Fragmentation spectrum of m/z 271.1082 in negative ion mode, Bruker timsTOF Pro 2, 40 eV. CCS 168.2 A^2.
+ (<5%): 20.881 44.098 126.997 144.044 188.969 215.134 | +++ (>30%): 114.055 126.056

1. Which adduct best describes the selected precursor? [M-H]-
2. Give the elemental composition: C15H16N2O3
3. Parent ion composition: C15H15N2O3-
4. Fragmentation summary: 126.056 C6H8NO2-, 114.055 C5H8NO2-
5. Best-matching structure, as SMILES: O=C(O)C1CCN(Cc2cc(-c3ccccc3)no2)C1
